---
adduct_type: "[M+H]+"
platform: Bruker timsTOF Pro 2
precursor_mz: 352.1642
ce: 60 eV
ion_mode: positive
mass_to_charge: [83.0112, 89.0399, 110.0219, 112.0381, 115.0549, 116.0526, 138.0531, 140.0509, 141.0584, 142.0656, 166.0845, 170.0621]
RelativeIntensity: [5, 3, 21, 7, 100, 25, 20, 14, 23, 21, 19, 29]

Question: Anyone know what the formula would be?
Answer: C18H20F3N3O
Question: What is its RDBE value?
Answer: 9
Question: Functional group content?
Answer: amide; tertiary amine; nitrile; benzene ring; piperidine; trifluoromethyl
Question: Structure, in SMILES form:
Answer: N#CC1(c2ccc(C(=O)NC3CCCN(CC(F)(F)F)C3)cc2)CC1
